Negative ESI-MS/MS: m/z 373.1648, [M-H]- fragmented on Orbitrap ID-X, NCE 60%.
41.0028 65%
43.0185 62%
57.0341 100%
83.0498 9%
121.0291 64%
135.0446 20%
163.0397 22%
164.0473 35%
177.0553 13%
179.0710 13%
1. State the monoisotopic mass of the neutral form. 374.1729
2. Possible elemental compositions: C21H26O6 (-2.3 ppm), C12H28FN4O6P (-2.6 ppm), C14H26N6O4S (-4.1 ppm), C19H26ClF3N2 (-4.2 ppm), C22H30OS2 (-4.6 ppm); 42 CHNOPSFCl formulas within 5 ppm
3. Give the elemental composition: C21H26O6
4. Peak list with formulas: 164.0473 C9H8O3-, 121.0291 C7H5O2-, 57.0341 C3H5O-, 43.0185 C2H3O-, 41.0028 C2HO-
5. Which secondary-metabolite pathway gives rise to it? Shikimates and Phenylpropanoids / Diarylheptanoids / Linear diarylheptanoids
6. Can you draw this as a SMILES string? COc1cc(CCC(=O)CC(O)CCc2ccc(O)c(OC)c2)ccc1O
7. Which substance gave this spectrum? (5S)-5-hydroxy-1,7-bis(4-hydroxy-3-methoxyphenyl)heptan-3-one
